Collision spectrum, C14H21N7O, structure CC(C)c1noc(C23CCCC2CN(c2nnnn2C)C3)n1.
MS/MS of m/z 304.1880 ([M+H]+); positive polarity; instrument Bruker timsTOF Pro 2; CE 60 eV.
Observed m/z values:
77.0384 100 / 79.0539 61 / 80.0501 68 / 81.0697 85 / 82.0398 41 / 91.0541 72 / 93.0698 53 / 108.0809 44
